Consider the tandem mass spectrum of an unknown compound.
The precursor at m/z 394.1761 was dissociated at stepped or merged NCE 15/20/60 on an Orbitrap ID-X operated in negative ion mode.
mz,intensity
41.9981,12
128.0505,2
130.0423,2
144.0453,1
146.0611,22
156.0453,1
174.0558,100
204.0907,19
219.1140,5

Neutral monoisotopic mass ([M-H]-): 394.1761 + 1.0073 = 395.1834 Da
Considering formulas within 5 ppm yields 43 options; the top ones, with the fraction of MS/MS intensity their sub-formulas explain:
C16H26N7O3P -0.2 ppm, 100%
C22H25N3O4 -2.9 ppm, 100%
C18H21N9O2 +3.9 ppm, 100%
Fragments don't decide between C22H25N3O4 and C18H21N9O2 here. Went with C22H25N3O4 (-2.9 ppm, RDBE 12).
Subformula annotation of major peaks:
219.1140 C12H15N2O2-, loss of C10H9NO2
204.0907 C11H12N2O2-, loss of C11H12NO2
174.0558 C10H8NO2-, loss of C12H16N2O2
146.0611 C9H8NO-, loss of C13H16N2O3
41.9981 CNO-, loss of C21H24N2O3; cyanate
Give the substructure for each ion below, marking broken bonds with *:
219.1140 *Nc1cc(C(=O)N2CCCC2)ccc1OC
204.0907 *Nc1cc(C(=O)N2CCCC2)ccc1O*
174.0558 *C(=O)NC1c2ccccc2CC1O
146.0611 *NC1c2ccccc2CC1O
Annotation: N1(C(=O)c2ccc(OC)c(NC(=O)NC3c4ccccc4CC3O)c2)CCCC1, C22H25N3O4
